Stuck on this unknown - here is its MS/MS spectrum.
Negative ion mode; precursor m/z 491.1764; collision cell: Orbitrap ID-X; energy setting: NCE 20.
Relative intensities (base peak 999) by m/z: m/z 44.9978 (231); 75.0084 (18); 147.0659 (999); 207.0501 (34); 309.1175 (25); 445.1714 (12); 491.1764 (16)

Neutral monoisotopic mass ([M+HCOO]-): 491.1764 - 44.9982 = 446.1782 Da
The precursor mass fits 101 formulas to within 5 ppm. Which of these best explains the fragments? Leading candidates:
C18H32F2O8S -0.9 ppm, 100%
C14H23FN10O6 -0.9 ppm, 100%
C20H30O11 -1.4 ppm, 100%
Result: C20H30O11 (-1.4 ppm, RDBE 6). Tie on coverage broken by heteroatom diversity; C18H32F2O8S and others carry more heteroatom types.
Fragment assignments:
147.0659 C6H11O4-, loss of C15H20O9
44.9978 CHO2-, loss of C20H30O11
Assigned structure C1(Oc2ccc(COC(=O)C(O)C(C)(O)CC)cc2OC)OC(CO)C(O)C(O)C1O; molecular formula C20H30O11.
What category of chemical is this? Benzenoids > Benzene and substituted derivatives
